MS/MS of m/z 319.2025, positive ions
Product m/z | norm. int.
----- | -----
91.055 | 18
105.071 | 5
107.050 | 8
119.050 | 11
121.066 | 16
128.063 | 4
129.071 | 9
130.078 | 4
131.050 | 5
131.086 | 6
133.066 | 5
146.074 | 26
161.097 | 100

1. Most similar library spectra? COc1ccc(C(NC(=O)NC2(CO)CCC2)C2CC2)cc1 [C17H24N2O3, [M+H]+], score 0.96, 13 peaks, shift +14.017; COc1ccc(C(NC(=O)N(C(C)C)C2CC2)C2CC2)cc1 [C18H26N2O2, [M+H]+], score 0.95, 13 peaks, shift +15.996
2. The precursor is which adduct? [M+H]+
3. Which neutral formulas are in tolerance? C18H26N2O3 (+2.8 ppm), C17H31ClO3 (-3.0 ppm), C18H26F4 (-5.8 ppm), C18H29ClF2 (+8.3 ppm), C23H26O (-9.9 ppm); 18 CHNOPSFCl formulas within 10 ppm
4. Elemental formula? C18H26N2O3
5. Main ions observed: 161.097 C11H13O+, 146.074 C10H10O+, 131.086 C10H11+, 129.071 C10H9+, 121.066 C8H9O+, 119.050 C8H7O+, 107.050 C7H7O+, 91.055 C7H7+
6. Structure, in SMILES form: COc1ccc(C(NC(=O)NCC2CCCOC2)C2CC2)cc1
7. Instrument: Bruker timsTOF Pro 2
8. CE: 40 eV
9. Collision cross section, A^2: 178.9
